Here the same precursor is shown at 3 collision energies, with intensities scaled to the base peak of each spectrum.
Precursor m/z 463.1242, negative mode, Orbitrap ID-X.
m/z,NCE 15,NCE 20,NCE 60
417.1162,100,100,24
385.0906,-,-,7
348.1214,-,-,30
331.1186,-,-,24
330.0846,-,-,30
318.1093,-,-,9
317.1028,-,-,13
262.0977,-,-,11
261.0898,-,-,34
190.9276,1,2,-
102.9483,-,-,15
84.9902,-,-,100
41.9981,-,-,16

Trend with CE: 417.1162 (C20H16F3N4O3-) dominant early, 84.9902 (CF3O-) dominant late.
{"adduct": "[M+HCOO]-", "formula": "C20H17F3N4O3", "class": "Diazines / Pyrimidines and pyrimidine derivatives", "smiles": "O=C(NCCO)c1cccc(-c2cc(Nc3ccc(OC(F)(F)F)cc3)ncn2)c1", "name": "GNF-5"}
